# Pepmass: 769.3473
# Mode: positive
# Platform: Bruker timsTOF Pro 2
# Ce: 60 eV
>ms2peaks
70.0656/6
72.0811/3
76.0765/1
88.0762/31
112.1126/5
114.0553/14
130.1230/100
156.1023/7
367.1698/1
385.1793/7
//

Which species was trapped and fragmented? [2M+H]+. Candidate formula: C18H28N2O5S. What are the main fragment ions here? 130.1230 C7H16NO+, 114.0553 C5H8NO2+, 88.0762 C4H10NO+. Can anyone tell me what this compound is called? rac-(2R,7S)-N-{[4-(2-methoxyethanesulfonyl)phenyl]methyl}-2,7-dimethyl-1,4-oxazepane-4-carboxamide. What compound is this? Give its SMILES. COCCS(=O)(=O)c1ccc(CNC(=O)N2CCC(C)OC(C)C2)cc1.
